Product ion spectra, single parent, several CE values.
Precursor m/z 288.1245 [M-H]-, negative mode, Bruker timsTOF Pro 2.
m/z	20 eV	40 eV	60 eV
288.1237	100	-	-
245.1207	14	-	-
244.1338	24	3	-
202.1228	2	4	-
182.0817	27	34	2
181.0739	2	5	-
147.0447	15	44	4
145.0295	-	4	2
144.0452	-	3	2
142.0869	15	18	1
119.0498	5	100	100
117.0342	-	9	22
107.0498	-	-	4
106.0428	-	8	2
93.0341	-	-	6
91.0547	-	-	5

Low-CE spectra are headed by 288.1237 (C16H18NO4-); high-CE spectra are headed by 119.0498 (C8H7O-).
formula: C16H19NO4
smiles: O=C(NC1(C(=O)O)CCCCC1)C1Cc2ccccc2O1
